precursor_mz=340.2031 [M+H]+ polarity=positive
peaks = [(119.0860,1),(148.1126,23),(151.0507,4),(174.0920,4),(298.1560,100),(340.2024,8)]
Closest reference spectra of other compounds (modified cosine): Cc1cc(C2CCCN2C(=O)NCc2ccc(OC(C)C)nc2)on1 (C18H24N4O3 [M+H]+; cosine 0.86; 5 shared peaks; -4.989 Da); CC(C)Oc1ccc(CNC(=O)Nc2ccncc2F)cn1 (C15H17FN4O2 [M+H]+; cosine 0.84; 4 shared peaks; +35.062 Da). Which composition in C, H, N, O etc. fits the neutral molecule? C20H25N3O2. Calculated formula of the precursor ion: C20H26N3O2+. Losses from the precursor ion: C3H6 (propene) to 298.1560. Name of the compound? 6-methyl-N-{[2-(propan-2-yloxy)pyridin-4-yl]methyl}-1,2,3,4-tetrahydroisoquinoline-2-carboxamide. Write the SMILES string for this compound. Cc1ccc2c(c1)CCN(C(=O)NCc1ccnc(OC(C)C)c1)C2. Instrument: Bruker timsTOF Pro 2. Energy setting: 20 eV. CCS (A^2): 186.2.
